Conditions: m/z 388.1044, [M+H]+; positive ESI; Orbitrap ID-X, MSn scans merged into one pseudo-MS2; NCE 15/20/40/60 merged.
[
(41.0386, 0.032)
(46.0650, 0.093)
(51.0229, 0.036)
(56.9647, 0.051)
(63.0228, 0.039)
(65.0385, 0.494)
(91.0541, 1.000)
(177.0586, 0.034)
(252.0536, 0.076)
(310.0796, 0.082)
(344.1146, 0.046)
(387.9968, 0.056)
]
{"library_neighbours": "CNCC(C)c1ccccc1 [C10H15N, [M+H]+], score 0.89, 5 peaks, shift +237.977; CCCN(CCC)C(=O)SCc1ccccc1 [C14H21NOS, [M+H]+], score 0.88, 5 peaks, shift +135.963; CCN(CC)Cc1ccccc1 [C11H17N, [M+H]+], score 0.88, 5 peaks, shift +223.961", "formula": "C19H18ClN3O4", "diagnostic_ions": "91.0541 = benzyl/tropylium", "smiles": "O=C1Nc2nc(Cl)ccc2C2(CCN(C(=O)OCc3ccccc3)CC2)O1"}
